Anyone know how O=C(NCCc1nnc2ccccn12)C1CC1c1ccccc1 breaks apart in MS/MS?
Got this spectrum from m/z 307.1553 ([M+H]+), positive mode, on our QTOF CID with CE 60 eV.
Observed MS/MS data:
30-100%: 93.045, 94.053, 115.055 [C9H7+], 127.055 [C10H7+], 146.072 [C8H8N3+]
5-30%: 91.055 [C7H7+], 117.071 [C9H9+], 134.072 [C7H8N3+]
